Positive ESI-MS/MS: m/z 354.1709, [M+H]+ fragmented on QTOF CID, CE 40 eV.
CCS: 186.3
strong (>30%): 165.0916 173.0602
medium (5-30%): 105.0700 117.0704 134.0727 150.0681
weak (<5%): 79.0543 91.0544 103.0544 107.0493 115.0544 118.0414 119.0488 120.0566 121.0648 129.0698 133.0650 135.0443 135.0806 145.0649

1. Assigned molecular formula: C21H23NO4
2. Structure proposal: COc1ccc(CCNC(=O)c2oc3ccc(C)cc3c2C)cc1OC
3. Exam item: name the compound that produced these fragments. N-[2-(3,4-dimethoxyphenyl)ethyl]-3,5-dimethyl-1-benzofuran-2-carboxamide
